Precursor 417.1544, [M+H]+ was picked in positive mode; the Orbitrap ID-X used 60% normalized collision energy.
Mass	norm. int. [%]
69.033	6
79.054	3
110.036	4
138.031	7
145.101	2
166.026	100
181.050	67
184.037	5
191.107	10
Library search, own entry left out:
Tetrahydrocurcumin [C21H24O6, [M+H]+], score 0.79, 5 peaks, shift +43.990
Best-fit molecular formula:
C22H24O8
Proposed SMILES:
C1=C(C=CC)OCC2=C1CC(OC(=O)c1c(O)cc(OC)c(O)c1C)C(C)(O)C2=O
